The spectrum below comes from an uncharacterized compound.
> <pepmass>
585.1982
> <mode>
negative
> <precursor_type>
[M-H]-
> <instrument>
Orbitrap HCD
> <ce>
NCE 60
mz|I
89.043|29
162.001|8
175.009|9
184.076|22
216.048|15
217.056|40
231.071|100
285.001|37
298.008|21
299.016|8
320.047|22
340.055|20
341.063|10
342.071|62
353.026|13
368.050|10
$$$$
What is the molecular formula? C34H35ClN2O3S. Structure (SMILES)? CC(C)(C)Sc1c(CC(C)(C)C(=O)O)n(Cc2ccc(Cl)cc2)c2ccc(OCc3ccc4ccccc4n3)cc12. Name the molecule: Quiflapon.
